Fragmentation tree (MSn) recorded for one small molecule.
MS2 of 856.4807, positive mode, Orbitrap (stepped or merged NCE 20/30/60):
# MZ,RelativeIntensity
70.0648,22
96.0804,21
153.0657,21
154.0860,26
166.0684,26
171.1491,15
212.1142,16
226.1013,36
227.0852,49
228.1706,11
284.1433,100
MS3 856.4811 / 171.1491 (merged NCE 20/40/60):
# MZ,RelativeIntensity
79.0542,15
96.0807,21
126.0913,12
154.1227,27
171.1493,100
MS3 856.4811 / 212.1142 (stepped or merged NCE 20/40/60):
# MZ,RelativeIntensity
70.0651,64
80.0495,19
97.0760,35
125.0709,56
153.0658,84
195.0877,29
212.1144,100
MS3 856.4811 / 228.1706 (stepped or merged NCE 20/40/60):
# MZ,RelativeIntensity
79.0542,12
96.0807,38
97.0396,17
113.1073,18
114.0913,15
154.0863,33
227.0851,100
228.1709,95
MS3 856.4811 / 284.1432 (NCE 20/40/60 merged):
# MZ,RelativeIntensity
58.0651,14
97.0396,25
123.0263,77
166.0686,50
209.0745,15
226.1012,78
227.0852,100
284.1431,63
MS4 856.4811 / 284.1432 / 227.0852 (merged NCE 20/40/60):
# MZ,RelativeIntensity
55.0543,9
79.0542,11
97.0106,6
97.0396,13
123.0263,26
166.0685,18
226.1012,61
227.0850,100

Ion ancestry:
C36H66N13O9S+, minus C27H47N11O8S gives C9H19N2O+
C36H66N13O9S+, minus C28H52N8O7S gives C8H14N5O2+
C36H66N13O9S+, minus C25H44N10O7S gives C11H22N3O2+
Adduct	[M+H]+
Formula	C36H65N13O9S
Smiles	[N-]=[N+]=NCC(=O)NC(CCCN=C(N)N)C(=O)NCC(=O)NCCCCCC(=O)NCCCOCCOCCOCCCNC(=O)CCCCC1SCC2NC(=O)NC21
